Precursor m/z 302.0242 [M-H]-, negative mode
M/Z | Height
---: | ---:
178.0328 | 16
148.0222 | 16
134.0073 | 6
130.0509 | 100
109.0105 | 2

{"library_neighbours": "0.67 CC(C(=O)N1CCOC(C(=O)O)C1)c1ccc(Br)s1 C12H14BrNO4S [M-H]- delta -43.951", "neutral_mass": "303.0332", "formula": "C12H14ClNO4S", "rdbe": "6", "smiles": "CC(C(=O)N1CCOC(C(=O)O)C1)c1ccc(Cl)s1", "instrument": "Bruker timsTOF Pro 2", "collision_energy": "40 eV", "ccs": "178.1"}
